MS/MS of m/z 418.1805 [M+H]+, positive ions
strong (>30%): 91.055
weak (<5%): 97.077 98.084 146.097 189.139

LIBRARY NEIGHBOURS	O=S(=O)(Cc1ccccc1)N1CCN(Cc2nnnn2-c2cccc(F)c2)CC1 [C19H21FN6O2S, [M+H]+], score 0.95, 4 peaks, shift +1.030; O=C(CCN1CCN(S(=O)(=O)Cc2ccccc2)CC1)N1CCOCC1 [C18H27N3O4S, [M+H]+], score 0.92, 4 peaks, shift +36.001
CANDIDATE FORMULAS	C12H28ClN7O7 (-1.6 ppm), C19H21F2N7O2 (+1.8 ppm), C21H27N3O4S (+2.4 ppm); 127 CHNOPSFCl formulas within 10 ppm
FORMULA	C21H27N3O4S
FRAGMENTS	91.055 C7H7+
SMILES	COc1ccccc1NC(=O)CCN1CCN(S(=O)(=O)Cc2ccccc2)CC1
INSTRUMENT	Bruker timsTOF Pro 2
COLLISION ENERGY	60 eV
CCS	205.4
